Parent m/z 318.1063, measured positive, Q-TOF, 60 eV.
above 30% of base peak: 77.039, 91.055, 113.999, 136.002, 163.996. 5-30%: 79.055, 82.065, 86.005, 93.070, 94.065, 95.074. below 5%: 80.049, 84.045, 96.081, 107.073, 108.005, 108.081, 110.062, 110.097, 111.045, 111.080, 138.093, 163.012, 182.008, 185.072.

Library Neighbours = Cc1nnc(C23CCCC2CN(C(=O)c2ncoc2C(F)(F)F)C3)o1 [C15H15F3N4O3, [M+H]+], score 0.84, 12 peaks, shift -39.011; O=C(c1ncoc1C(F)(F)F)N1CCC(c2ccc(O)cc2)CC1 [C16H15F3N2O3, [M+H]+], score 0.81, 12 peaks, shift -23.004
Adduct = [M+H]+
Formula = C13H14F3N3O3
Fragments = 163.996 C5HF3NO2+; 136.002 C4HF3NO+; 110.097 C7H12N+; 96.081 C6H10N+; 95.074 C6H9N+; 94.065 C6H8N+; 82.065 C5H8N+; 79.055 C6H7+
Name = N-[(2S,3R)-2-cyclopropyl-6-oxopiperidin-3-yl]-5-(trifluoromethyl)-1,3-oxazole-4-carboxamide
Smiles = O=C1CCC(NC(=O)c2ncoc2C(F)(F)F)C(C2CC2)N1
